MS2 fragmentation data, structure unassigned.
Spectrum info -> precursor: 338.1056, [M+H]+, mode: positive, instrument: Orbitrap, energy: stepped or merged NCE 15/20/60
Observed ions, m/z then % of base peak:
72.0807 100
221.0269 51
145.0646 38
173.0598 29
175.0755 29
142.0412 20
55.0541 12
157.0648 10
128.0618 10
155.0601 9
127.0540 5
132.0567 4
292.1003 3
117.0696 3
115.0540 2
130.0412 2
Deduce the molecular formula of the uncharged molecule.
C16H19NO5S
Assigned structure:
COc1ccc(S(=O)(=O)NC(C(=O)O)C(C)C)c2ccccc12
